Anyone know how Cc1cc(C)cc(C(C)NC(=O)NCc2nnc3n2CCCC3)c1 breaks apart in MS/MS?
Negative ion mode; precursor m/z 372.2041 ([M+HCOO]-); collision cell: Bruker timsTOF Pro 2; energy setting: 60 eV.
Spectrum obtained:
intense [over 30%]: 123.066,146.049. moderate [5 to 30%]: 122.070. faint [up to 5%]: 247.098.
